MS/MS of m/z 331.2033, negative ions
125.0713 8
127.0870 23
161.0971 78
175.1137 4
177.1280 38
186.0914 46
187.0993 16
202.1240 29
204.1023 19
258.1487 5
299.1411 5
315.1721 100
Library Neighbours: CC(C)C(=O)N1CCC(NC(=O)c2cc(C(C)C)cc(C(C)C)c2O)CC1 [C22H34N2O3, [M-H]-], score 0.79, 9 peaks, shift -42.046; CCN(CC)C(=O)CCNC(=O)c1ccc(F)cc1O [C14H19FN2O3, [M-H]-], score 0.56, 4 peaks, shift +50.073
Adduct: [M-H]-
Neutral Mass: 332.2100
Formula: C19H28N2O3
Groups: amide; lactam; phenol; benzene ring
Smiles: C(=O)(NC1CCC(=O)N(C)C1)c1cc(C(C)C)cc(C(C)C)c1O
Instrument: Bruker timsTOF Pro 2
Collision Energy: 60 eV
Ccs: 195.2
